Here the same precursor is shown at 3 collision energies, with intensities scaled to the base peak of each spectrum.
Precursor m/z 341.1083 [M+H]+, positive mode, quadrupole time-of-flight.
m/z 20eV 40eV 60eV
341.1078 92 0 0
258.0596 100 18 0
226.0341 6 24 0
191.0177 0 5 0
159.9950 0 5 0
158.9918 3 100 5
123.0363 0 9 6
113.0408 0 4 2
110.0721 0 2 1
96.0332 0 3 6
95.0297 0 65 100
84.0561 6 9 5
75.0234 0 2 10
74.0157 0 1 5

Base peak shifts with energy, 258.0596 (C11H13FNO3S+) first, then 95.0297 (C6H4F+) at the top of the ramp.
Q: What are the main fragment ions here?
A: 258.0596 C11H13FNO3S+; 226.0341 C10H9FNO2S+; 158.9918 C6H4FO2S+; 95.0297 C6H4F+
Q: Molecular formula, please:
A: C14H17FN4O3S
Q: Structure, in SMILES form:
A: COC1CC(c2nncn2C)N(S(=O)(=O)c2ccc(F)cc2)C1
Q: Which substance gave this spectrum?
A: 3-[(2S,4R)-1-(4-fluorobenzenesulfonyl)-4-methoxypyrrolidin-2-yl]-4-methyl-4H-1,2,4-triazole
